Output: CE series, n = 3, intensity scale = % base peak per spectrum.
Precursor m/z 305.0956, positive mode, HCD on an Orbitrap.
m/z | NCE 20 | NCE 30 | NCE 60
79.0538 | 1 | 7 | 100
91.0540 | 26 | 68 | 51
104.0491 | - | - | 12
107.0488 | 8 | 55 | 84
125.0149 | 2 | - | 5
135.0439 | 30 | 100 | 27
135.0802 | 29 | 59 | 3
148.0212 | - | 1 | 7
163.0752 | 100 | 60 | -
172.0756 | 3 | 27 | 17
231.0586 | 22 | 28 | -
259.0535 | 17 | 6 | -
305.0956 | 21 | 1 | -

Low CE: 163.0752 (C10H11O2+) most intense. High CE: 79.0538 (C6H7+) most intense.
{"adduct": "[M+H]+", "formula": "C15H16N2O3S", "smiles": "CCOC(=O)C(Sc1nc(=O)cc(C)[nH]1)c1ccccc1", "name": "ETHYL 2-[(4-HYDROXY-6-METHYLPYRIMIDIN-2-YL)SULFANYL]-2-PHENYLACETATE"}
